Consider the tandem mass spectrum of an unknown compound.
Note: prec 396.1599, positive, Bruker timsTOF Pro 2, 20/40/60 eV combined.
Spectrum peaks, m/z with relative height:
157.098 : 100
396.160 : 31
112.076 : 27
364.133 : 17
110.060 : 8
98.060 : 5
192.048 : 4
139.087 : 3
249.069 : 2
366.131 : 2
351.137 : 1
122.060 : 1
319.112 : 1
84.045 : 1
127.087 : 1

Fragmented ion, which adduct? [M+H]+
Monoisotopic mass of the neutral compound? 395.1515
Fragment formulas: 364.133 C17H22N3O4S+, 157.098 C7H13N2O2+, 112.076 C6H10NO+
Which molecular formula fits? C18H25N3O5S
What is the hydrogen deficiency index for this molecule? 8
Moieties: ester; amide; alcohol; methoxy; tertiary amine; piperidine; thiophene
Please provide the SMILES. COC(=O)c1c(NC(=O)CN2CCC(O)(C(N)=O)CC2)sc2c1CCCC2
